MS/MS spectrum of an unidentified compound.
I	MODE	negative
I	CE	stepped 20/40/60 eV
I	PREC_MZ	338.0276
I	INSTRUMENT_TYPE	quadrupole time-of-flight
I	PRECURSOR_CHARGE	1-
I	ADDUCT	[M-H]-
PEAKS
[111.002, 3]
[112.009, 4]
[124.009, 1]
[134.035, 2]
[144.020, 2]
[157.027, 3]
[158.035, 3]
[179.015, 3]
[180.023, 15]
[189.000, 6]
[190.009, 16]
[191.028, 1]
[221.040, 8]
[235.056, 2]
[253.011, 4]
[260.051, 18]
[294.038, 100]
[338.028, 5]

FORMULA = C13H13N3O4S2
SMILES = O=C(O)c1csc(CNC(=O)c2csc(C3CCCO3)n2)n1
